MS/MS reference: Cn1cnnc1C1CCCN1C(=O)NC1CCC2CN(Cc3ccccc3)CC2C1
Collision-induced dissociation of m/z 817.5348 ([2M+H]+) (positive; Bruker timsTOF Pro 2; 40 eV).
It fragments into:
strong (>30%): 257.165 409.271
medium (5-30%): 84.056 153.114 258.173
CCS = 265.5
